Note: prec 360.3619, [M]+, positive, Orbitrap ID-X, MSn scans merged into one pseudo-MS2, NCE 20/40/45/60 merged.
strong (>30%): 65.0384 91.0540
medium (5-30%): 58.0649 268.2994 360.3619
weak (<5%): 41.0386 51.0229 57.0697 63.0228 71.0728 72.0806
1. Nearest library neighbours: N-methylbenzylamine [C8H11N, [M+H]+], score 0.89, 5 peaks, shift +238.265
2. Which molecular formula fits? C25H46N+
3. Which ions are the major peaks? 268.2994 C18H38N+, 91.0540 C7H7+, 58.0649 C3H8N+
4. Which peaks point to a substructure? 91.0540 = benzyl/tropylium, 58.0649 = dimethyliminium
5. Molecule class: Phenylmethylamines
6. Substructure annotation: quaternary ammonium, benzene ring, long alkyl chain
7. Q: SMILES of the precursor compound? CCCCCCCCCCCCCCCC[N+](C)(C)Cc1ccccc1
8. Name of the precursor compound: Cetalkonium
